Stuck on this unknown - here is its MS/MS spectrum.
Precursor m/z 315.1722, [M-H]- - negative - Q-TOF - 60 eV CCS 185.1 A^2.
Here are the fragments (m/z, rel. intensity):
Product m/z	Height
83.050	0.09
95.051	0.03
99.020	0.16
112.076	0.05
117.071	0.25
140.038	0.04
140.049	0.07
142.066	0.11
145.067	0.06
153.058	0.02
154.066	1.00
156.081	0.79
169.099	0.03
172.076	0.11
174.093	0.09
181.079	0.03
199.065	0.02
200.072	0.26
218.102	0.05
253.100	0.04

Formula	C18H24N2O3
Smiles	O=C(CNC(=O)c1ccc2c(c1)CCC2)NCC1CCCC1O
Name	2-[(2,3-dihydro-1H-inden-5-yl)formamido]-N-[(2-hydroxycyclopentyl)methyl]acetamide
